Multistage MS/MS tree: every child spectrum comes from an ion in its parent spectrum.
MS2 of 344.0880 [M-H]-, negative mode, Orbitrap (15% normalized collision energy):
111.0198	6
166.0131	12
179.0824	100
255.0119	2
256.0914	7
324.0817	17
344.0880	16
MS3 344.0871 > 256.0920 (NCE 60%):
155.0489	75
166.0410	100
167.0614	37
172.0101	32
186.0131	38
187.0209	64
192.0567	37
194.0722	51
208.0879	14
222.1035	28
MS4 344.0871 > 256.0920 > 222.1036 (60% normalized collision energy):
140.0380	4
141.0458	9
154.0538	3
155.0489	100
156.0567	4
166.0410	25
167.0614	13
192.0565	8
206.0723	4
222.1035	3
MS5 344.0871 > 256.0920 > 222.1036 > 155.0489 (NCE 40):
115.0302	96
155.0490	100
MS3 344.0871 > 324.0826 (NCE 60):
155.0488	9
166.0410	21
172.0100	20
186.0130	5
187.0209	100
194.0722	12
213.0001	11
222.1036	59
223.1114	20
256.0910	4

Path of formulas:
C17H15FN3O2S- -(FH)-> C17H14N3O2S-
Which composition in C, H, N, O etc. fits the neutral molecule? C17H16FN3O2S. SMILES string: N#Cc1ccc(F)c(CSc2nc(O)cc(=O)n2C2CCCC2)c1.
